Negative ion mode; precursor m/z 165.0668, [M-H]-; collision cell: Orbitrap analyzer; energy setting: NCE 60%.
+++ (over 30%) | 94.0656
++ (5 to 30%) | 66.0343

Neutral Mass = 166.0742
Candidate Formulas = C8H10N2O2 (-0.9 ppm)
Formula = C8H10N2O2
Groups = carboxylic acid, pyrazole
Smiles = Cn1ncc(C2CC2)c1C(=O)O
